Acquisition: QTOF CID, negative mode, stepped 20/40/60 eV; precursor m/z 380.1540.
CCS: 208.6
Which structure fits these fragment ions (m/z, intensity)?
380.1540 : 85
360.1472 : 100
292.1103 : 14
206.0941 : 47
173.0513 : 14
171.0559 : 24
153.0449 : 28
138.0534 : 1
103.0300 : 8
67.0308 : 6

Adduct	[M-H]-
Formula	C20H20FN5O2
Smiles	O=C(NC1CC(Cn2ccnc2)CC1O)c1ccc(-c2cncnc2)cc1F
Name	rac-2-fluoro-N-[(1R,2R)-2-hydroxy-4-[(1H-imidazol-1-yl)methyl]cyclopentyl]-4-(pyrimidin-5-yl)benzamide
